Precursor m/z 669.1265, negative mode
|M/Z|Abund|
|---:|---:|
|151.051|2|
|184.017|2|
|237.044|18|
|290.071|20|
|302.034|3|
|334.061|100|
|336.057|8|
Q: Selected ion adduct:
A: [2M-H]-
Q: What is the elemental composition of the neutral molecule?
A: C15H14ClN3O4
Q: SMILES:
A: COC(=O)c1n[nH]c2c1CN(C(=O)c1cc(O)ccc1Cl)CC2
Q: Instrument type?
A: Bruker timsTOF Pro 2
Q: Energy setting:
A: stepped 20/40/60 eV
Q: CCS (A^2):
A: 238.8
